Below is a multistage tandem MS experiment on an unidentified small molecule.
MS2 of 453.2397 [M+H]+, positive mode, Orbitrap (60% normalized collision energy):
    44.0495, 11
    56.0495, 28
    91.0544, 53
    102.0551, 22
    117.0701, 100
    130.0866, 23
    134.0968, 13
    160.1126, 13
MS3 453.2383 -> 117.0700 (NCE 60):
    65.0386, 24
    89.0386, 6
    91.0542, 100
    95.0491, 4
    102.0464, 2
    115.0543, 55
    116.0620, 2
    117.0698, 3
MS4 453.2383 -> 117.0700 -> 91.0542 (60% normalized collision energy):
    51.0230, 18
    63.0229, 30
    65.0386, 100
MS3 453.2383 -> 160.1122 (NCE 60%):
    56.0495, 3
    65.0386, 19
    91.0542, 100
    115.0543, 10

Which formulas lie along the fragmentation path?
C26H33N2O5+ -(C17H24N2O5)-> C9H9+ -(C2H2)-> C7H7+
C26H33N2O5+ -(C15H19NO5)-> C11H14N+
FORMULA	C26H32N2O5
CLASS	Organic acids and derivatives > Peptidomimetics > Peptoid-peptide hybrids
SMILES	CCOC(=O)C(CCc1ccccc1)NC(C)C(=O)N(CC(=O)O)C1Cc2ccccc2C1
NAME	Delapril
